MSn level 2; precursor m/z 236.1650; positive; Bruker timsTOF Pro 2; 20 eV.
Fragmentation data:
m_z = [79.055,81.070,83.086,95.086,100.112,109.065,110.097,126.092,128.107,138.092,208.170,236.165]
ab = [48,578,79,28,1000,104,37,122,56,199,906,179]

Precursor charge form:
[M+H-H2O]+
Ion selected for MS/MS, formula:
C14H22NO2+
Top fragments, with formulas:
208.170 C13H22NO+, 138.092 C8H12NO+, 128.107 C7H14NO+, 126.092 C7H12NO+, 109.065 C7H9O+, 100.112 C6H14N+, 83.086 C6H11+, 81.070 C6H9+
Determine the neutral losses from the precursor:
CO (carbon monoxide) to 208.170
What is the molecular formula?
C14H23NO3
What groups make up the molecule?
carboxylic acid; amide
Annotated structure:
C(NC(=O)C1CC=CCC1)C(CC)(CC)C(=O)O
